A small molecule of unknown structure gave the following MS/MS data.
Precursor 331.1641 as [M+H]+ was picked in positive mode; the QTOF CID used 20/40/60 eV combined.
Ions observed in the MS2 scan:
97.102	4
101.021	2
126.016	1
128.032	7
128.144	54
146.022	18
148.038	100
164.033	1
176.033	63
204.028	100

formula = C16H21F3N2O2
smiles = CC1CCC(N(C)C(=O)Cn2cc(C(F)(F)F)ccc2=O)CC1
